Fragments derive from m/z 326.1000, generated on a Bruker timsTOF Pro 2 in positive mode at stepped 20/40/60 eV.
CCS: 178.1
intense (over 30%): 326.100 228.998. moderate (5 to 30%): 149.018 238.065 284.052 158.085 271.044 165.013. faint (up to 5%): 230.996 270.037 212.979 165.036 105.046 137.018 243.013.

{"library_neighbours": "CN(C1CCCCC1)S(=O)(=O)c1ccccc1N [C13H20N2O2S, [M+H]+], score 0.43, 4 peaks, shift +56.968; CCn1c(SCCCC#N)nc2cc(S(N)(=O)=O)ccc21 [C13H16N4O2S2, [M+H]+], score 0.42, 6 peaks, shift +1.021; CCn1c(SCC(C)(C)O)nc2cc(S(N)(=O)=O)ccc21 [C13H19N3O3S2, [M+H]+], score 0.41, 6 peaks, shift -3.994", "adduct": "[M+H]+", "formula": "C14H19N3O2S2", "rdbe": "7", "smiles": "C=C(C)CSc1nc2cc(S(N)(=O)=O)ccc2n1CCC"}
